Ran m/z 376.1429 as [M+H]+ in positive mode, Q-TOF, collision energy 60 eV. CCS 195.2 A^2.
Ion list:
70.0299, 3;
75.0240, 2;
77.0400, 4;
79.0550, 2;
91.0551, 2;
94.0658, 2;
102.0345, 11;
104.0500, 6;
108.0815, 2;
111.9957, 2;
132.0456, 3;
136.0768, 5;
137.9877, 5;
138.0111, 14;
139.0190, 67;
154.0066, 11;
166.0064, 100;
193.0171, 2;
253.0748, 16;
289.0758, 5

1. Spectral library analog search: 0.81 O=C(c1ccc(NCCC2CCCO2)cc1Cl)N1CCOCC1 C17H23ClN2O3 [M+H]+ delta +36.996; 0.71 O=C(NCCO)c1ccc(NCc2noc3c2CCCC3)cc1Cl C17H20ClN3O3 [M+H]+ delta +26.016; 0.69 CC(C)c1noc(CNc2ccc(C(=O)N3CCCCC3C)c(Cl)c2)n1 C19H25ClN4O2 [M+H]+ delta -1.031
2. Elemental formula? C19H22ClN3O3
3. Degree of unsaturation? 10
4. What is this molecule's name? 3-chloro-4-(morpholine-4-carbonyl)-N-[(4,5,6,7-tetrahydro-1,2-benzoxazol-3-yl)methyl]aniline
5. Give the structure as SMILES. O=C(c1ccc(NCc2noc3c2CCCC3)cc1Cl)N1CCOCC1
